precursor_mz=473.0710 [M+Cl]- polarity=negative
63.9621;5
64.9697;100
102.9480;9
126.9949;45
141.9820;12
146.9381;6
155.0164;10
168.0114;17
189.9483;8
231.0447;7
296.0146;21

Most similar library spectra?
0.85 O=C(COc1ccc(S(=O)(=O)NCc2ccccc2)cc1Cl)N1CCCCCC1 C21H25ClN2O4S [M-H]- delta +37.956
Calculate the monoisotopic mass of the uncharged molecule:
438.1016
Provide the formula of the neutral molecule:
C20H23ClN2O5S
Assign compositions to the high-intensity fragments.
296.0146 C13H11ClNO3S-, 126.9949 C6H4ClO-, 64.9697 HO2S-, 63.9621 O2S-
Give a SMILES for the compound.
O=C(COc1ccc(S(=O)(=O)NCc2ccccc2)cc1Cl)NCC1CCCO1
Which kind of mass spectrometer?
Orbitrap ID-X
Collision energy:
NCE 60%
